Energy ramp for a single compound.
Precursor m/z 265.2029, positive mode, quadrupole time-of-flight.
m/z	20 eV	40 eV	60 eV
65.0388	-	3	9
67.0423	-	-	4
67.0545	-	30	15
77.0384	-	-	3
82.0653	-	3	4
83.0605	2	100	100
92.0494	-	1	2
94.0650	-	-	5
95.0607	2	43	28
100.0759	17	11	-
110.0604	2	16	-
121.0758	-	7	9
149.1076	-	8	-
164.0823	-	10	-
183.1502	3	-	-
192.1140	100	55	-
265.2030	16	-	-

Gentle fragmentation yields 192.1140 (C10H14N3O+) as the main ion, while stronger fragmentation makes 83.0605 (C4H7N2+) the main ion.
Adduct	[M+H]+
Fragments	192.1140 C10H14N3O+, 110.0604 C6H8NO+, 100.0759 C5H10NO+, 95.0607 C5H7N2+, 83.0605 C4H7N2+, 67.0545 C5H7+
Formula	C14H24N4O
Smiles	Cc1cnn(C2CCN(C(=O)N(C)C(C)C)CC2)c1
